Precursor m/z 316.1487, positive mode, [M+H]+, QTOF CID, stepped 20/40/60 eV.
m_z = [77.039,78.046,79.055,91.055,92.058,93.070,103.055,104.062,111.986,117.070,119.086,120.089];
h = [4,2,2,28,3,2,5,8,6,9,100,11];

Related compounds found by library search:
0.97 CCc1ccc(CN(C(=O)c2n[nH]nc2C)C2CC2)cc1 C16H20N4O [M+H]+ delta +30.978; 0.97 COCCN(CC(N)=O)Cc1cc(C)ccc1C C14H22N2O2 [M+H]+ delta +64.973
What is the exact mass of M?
315.1405
Formula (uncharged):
C17H21N3OS
Identify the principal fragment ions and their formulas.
119.086 C9H11+, 117.070 C9H9+, 111.986 C4H2NOS+, 104.062 C8H8+, 91.055 C7H7+
Diagnostic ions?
91.055 = benzyl/tropylium, 77.039 = phenyl
What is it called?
2-(aminomethyl)-N-cyclopropyl-N-[(4-ethylphenyl)methyl]-1,3-thiazole-4-carboxamide
Suggested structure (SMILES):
CCc1ccc(CN(C(=O)c2csc(CN)n2)C2CC2)cc1
